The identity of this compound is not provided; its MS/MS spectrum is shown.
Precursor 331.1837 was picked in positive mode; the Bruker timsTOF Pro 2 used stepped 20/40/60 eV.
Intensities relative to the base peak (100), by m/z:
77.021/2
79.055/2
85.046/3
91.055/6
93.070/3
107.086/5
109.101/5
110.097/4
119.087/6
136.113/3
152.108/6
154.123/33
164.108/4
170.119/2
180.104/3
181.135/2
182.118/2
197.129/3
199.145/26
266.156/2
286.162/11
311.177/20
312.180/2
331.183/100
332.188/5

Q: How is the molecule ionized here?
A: [M+H]+
Q: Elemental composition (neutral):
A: C16H24F2N2O3
Q: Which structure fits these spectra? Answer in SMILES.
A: NC(=O)C1CCC(C2CCN(C(=O)CC3CC(F)(F)C3)CC2)O1
